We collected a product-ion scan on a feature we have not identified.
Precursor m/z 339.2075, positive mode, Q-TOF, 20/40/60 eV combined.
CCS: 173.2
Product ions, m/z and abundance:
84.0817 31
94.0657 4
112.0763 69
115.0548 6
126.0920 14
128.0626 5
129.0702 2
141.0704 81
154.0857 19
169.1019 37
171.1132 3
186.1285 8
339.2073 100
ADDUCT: [M+H]+
NEUTRAL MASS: 338.1994
FRAGMENTS: 169.1019 C13H13+, 154.0857 C8H12NO2+, 141.0704 C11H9+, 112.0763 C6H10NO+, 84.0817 C5H10N+
FORMULA: C21H26N2O2
RDBE: 10
GROUPS: amide; benzene ring; piperidine
SMILES: CC(=O)N1CCC(C(=O)NC(C)Cc2ccc3ccccc3c2)CC1
